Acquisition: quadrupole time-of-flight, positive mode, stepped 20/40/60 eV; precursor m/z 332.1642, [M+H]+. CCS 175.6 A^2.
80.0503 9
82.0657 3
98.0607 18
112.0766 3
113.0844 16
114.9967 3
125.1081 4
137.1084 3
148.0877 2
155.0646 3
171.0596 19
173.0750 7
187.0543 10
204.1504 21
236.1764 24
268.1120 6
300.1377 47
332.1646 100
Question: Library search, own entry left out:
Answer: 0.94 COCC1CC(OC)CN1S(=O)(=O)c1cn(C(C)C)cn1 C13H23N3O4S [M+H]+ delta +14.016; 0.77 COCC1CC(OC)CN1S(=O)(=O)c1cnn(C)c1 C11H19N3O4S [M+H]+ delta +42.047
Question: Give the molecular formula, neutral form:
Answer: C14H25N3O4S
Question: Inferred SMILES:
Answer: COCC1CC(OC)CN1S(=O)(=O)c1cn(CC(C)C)cn1
